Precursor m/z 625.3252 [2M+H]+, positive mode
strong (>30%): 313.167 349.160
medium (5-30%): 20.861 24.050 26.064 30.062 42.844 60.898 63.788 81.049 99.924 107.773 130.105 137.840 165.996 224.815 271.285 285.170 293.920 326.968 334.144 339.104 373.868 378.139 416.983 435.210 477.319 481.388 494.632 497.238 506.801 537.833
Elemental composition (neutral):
C17H20N4O2
Formula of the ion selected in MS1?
C34H41N8O4+
Identify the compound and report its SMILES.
CC(=O)Nc1cc(C(=O)Nc2cc3n(n2)CCCC3)ccc1C
Compound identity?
3-acetamido-4-methyl-N-{4H,5H,6H,7H-pyrazolo[1,5-a]pyridin-2-yl}benzamide
Instrument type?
Bruker timsTOF Pro 2
Collision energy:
20 eV
CCS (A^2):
287.2
